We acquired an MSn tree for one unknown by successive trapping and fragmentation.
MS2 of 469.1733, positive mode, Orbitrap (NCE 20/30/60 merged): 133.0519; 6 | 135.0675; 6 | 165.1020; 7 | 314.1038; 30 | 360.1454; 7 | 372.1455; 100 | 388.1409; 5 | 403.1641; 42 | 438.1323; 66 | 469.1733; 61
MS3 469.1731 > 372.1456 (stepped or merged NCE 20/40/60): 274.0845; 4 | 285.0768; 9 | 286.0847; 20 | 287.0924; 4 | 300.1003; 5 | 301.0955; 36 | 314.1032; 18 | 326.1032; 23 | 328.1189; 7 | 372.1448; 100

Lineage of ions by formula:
C23H26ClN6O3+ -(C2H8ClNO)-> C21H18N5O2+
{"adduct": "[M+H]+", "formula": "C23H25ClN6O3", "smiles": "CNC(=O)c1ccccc1Nc1nc(Nc2ccc(N3CCOCC3)cc2OC)ncc1Cl"}
